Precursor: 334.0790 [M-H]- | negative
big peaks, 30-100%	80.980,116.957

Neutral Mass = 335.0859
Candidate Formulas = C16H18ClN3OS (+1.1 ppm), C16H12F3N3O2 (-5.6 ppm), C8H14ClF4N7O (-6.5 ppm), C11H10FN9O3 (-8.3 ppm); 80 CHNOPSFCl formulas within 10 ppm
Formula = C16H18ClN3OS
Name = 5-chloro-N-{[1-(pyridin-4-yl)piperidin-4-yl]methyl}thiophene-2-carboxamide
Smiles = O=C(NCC1CCN(c2ccncc2)CC1)c1ccc(Cl)s1
Instrument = Bruker timsTOF Pro 2
Collision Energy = 60 eV
Ccs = 184.2
